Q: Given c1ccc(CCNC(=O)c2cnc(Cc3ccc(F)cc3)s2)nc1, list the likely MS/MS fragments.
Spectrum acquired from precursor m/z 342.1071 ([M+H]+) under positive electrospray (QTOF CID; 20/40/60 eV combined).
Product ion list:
{"peaks": [[78.034, 10], [106.066, 100], [109.045, 43], [192.028, 14], [220.023, 8], [342.108, 42]]}
